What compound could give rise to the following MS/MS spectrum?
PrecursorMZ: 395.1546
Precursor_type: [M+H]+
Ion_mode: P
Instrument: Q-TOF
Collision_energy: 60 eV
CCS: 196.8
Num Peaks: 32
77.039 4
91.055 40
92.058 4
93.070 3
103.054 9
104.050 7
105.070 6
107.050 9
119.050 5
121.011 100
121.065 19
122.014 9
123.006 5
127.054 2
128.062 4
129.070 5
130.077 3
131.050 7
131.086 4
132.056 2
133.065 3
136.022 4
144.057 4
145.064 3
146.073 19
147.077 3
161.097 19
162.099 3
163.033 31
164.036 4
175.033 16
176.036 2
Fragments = 175.033 C9H7N2S+, 163.033 C8H7N2S+, 161.097 C11H13O+, 131.050 C9H7O+, 121.065 C8H9O+, 107.050 C7H7O+, 103.054 C8H7+, 91.055 C7H7+
Formula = C21H22N4O2S
Rdbe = 13
Groups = methoxy, urea, benzene ring, pyrrolidine
Smiles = COc1ccccc1C1CCCN1C(=O)NCc1nnc(-c2ccccc2)s1
